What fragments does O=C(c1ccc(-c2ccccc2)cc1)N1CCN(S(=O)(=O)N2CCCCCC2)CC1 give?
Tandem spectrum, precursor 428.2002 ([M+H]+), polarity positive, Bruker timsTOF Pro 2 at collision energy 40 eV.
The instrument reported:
big peaks (>30%): [181.066]
mid-size peaks (5-30%): [153.071]
small peaks (<5%): [152.063]
Collision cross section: 210.4
